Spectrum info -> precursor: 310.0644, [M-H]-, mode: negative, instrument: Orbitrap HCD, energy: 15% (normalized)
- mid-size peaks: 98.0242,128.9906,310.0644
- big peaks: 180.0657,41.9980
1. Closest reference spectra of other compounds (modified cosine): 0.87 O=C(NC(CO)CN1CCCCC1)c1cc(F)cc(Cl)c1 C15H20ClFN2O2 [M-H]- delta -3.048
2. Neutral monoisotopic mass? 311.0724
3. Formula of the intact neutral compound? C15H15ClFNO3
4. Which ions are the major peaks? 180.0657 C9H10NO3-; 98.0242 C4H4NO2-; 41.9980 CNO-
5. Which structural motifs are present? amide, alcohol, benzene ring, furan, aryl fluoride, aryl chloride
6. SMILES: CC(O)(CNC(=O)c1c(F)cccc1Cl)Cc1ccco1
